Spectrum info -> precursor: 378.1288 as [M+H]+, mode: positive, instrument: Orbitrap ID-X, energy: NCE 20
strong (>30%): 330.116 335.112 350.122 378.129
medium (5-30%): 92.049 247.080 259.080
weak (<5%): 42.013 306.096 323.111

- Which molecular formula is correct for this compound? C16H14F3N7O
- Enter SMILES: FC(F)(F)c1nc(N2CCOCC2)ncc1-c1nnnn1-c1ccccc1
